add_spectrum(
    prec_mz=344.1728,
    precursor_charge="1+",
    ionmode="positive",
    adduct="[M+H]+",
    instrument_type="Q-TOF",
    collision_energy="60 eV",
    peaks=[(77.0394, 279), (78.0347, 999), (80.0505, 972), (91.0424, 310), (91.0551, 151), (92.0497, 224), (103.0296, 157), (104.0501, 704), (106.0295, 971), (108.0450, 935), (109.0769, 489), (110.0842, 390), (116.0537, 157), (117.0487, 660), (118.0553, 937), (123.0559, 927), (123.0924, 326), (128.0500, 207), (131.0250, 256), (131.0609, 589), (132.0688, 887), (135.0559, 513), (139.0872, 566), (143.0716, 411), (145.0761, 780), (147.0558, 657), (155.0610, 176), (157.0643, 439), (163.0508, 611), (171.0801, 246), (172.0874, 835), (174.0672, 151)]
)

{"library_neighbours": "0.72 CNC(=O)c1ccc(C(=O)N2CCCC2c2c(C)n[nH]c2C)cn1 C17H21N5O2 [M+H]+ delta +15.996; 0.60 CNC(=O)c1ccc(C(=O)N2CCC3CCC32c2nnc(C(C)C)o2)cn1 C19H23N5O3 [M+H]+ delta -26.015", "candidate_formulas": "C17H21N5O3 (+3.2 ppm), C13H26FNO8 (+3.7 ppm), C11H26FN5O4S (-10.0 ppm); 41 CHNOPSFCl formulas within 10 ppm", "formula": "C17H21N5O3", "smiles": "CNC(=O)c1ccc(C(=O)N2CCOCC2c2c(C)n[nH]c2C)cn1", "name": "5-[3-(3,5-dimethyl-1H-pyrazol-4-yl)morpholine-4-carbonyl]-N-methylpyridine-2-carboxamide"}
